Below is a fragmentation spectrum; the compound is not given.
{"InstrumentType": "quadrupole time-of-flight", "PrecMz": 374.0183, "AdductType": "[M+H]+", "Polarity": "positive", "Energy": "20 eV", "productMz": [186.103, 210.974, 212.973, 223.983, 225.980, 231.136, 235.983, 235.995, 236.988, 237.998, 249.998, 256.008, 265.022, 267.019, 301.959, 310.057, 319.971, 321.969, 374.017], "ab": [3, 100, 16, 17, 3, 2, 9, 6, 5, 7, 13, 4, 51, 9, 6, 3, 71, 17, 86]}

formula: C13H16BrN3O3S
rdbe: 7
smiles: O=S(=O)(CCOCC1CC1)Nc1ncc2[nH]ccc2c1Br
